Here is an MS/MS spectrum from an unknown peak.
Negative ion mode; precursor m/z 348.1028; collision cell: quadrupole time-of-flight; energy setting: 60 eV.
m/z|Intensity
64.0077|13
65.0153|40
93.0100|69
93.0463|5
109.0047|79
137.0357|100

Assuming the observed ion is [M-H]-, M is 348.1028 + 1.0073 = 349.1101 Da.
Taking C16H19N3O4S from the 85 candidates at 10 ppm (+1.3 ppm error, RDBE 9).
Assign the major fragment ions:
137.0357 C6H5N2O2-, loss of C10H13NO2S
109.0047 C4HN2O2-, loss of C12H17NO2S
93.0100 C4HN2O-, loss of C12H17NO3S
65.0153 C3HN2-, loss of C13H17NO4S
64.0077 C3N2-, loss of C13H18NO4S
Spectrum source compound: CCOC(=O)c1cn[nH]c1S(=O)(=O)N1CCCc2cc(C)ccc21, C16H19N3O4S.
